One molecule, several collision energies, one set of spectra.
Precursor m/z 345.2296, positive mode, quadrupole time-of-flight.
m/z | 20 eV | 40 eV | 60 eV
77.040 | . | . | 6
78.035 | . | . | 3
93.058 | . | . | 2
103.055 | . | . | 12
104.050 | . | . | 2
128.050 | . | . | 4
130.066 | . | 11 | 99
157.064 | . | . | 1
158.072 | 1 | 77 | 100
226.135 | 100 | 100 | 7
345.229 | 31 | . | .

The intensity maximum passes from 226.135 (C14H16N3+) at low energy to 158.072 (C9H8N3+) at high energy.
ADDUCT	[M+H]+
FORMULA	C19H28N4O2
SMILES	COCC(C)(O)CNCc1cn(C2CCCC2)nc1-c1ccccn1
